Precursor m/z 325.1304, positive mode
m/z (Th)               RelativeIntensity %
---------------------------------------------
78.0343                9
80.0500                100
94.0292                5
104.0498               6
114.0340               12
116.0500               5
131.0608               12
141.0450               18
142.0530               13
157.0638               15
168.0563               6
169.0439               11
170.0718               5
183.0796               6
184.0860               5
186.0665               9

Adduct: [M+H]+
Neutral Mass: 324.1222
Formula: C17H16N4O3
Precursor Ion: C17H17N4O3+
Fragments: 186.0665 C10H8N3O+; 168.0563 C10H6N3+; 142.0530 C9H6N2+; 141.0450 C9H5N2+; 114.0340 C8H4N+; 104.0498 C7H6N+; 80.0500 C5H6N+; 78.0343 C5H4N+
Groups: carboxylic acid, amide, benzene ring, pyrazole
Smiles: O=C(CCn1cccc1)Nc1cccc(-n2ccc(C(=O)O)n2)c1
Name: 1-{3-[3-(1H-pyrrol-1-yl)propanamido]phenyl}-1H-pyrazole-3-carboxylic acid
Instrument: Bruker timsTOF Pro 2
Collision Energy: 60 eV
Ccs: 169.9
